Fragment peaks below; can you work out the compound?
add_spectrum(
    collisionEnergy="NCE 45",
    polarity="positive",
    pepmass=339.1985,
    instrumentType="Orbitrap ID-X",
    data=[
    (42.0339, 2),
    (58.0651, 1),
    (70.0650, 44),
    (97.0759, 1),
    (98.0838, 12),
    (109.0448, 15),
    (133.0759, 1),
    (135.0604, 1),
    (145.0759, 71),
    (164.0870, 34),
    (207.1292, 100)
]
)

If [M+H]+ is correct, the neutral compound is 339.1985 - 1.0073 = 338.1912 Da.
Entry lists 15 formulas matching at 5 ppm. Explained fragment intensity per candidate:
C20H23FN4 +1.6 ppm, 100%
C17H24F2N4O -1.8 ppm, 100%
C10H21F3N10 +2.8 ppm, 62%
C19H28ClFN2 -3.8 ppm, 100%
Fragment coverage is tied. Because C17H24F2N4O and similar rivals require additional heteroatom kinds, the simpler C20H23FN4 is chosen (+1.6 ppm; RDBE 11).
The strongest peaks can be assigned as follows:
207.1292 C12H16FN2+, loss of C8H8N2
164.0870 C10H11FN+, loss of C10H13N3
145.0759 C9H9N2+, loss of C11H15FN2
109.0448 C7H6F+, loss of C13H18N4; fluorobenzyl
70.0650 C4H8N+, loss of C16H16FN3
Formula C20H23FN4 - structure Cn1c(CN2CCN(Cc3cccc(F)c3)CC2)nc2ccccc21.
